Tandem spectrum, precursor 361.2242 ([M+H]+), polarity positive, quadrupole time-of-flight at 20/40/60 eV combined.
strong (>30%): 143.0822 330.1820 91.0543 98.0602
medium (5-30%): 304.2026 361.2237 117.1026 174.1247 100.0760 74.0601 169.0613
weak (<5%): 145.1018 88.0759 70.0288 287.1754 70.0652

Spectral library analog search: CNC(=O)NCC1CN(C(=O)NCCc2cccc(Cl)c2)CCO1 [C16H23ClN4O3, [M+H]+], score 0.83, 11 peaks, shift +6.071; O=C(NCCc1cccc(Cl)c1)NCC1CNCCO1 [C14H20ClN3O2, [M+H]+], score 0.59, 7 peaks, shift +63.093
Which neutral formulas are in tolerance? C14H31F3N4OS (-0.4 ppm), C19H28N4O3 (+2.2 ppm), C17H25FN8 (-4.7 ppm); 29 CHNOPSFCl formulas within 10 ppm
What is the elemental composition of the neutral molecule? C19H28N4O3
What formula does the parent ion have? C19H29N4O3+
Groups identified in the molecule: urea, benzene ring, morpholine
Propose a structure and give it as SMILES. CNC(=O)NCC1CN(C(=O)NCC2(c3ccccc3)CCC2)CCO1
Compound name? 2-{[(methylcarbamoyl)amino]methyl}-N-[(1-phenylcyclobutyl)methyl]morpholine-4-carboxamide
